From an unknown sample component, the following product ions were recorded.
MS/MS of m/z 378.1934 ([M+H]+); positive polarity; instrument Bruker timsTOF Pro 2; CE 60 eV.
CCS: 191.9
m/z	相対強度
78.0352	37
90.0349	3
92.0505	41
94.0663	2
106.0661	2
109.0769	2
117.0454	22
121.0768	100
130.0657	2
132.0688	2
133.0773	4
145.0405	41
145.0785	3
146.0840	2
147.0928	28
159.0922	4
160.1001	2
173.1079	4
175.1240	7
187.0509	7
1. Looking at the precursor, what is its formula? C21H24N5O2+
2. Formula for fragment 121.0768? C7H9N2+
3. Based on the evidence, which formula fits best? C21H23N5O2
4. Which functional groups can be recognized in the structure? amide; aniline nitrogen; pyridine; piperidine
5. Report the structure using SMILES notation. Cc1cccc(N2CCC(NC(=O)c3c(-c4ccccn4)noc3C)CC2)n1
